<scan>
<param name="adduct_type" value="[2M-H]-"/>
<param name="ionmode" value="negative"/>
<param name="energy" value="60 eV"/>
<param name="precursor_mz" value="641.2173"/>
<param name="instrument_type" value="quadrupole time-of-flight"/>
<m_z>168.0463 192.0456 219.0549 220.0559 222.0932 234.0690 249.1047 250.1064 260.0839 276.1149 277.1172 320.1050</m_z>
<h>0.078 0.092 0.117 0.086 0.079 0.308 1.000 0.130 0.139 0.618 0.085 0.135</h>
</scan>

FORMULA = C15H16FN3O4
SMILES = COc1cc(C(=O)Nc2cnn(C(C)(C)C(=O)O)c2)ccc1F
